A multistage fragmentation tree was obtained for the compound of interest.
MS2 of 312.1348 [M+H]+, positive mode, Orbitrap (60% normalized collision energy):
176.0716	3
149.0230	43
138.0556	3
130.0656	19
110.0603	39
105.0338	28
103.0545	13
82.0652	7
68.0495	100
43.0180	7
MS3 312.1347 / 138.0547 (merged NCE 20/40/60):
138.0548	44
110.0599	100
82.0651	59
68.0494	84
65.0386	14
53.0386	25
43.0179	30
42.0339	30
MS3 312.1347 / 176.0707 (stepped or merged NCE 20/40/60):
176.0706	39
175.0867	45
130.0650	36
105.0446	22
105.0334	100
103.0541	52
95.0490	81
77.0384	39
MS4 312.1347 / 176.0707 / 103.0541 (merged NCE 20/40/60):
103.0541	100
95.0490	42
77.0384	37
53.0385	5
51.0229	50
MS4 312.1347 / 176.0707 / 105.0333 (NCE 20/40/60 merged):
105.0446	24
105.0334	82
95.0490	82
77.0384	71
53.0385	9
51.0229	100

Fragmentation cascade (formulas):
C17H18N3O3+, minus C10H10N2O gives C7H8NO2+
formula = C17H17N3O3
smiles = Cc1noc(C)c1CC(=O)NCc1cc(-c2ccccc2)on1
